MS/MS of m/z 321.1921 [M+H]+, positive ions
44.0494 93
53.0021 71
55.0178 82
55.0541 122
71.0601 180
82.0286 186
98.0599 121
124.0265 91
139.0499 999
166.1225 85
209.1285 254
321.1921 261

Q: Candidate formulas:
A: C16H24N4O3 (-0.1 ppm), C9H24N10OS (-2.2 ppm), C13H25FN4O4 (-3.6 ppm); 10 CHNOPSFCl formulas within 5 ppm
Q: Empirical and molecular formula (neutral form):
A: C16H24N4O3
Q: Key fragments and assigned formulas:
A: 209.1285 C11H17N2O2+, 139.0499 C6H7N2O2+, 82.0286 C4H4NO+
Q: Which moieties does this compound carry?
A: amide; methoxy; piperidine; pyrrolidine; pyrazole
Q: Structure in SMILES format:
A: COc1nn(C)cc1C(=O)N1CCC(C(=O)N2CCCC2)CC1
Q: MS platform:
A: Orbitrap ID-X, MSn scans merged into one pseudo-MS2
Q: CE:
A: NCE 20/30/40/60 merged
